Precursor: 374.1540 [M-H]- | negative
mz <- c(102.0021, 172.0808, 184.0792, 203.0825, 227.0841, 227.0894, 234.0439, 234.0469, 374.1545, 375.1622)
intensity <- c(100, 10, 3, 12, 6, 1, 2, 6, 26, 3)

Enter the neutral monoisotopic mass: 375.1617. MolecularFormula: C19H25N3O3S. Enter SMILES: C(SCc1nc(-c2ccccc2OCC)no1)C(=O)NC1CCCCC1. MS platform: Bruker timsTOF Pro 2. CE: 20/40/60 eV combined. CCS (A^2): 185.8.
